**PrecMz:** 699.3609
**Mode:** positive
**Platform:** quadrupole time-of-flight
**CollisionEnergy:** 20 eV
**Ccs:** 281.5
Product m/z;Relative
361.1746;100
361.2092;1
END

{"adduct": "[2M+Na]+", "formula": "C18H22N6O", "precursor_ion": "C36H44N12NaO2+"}
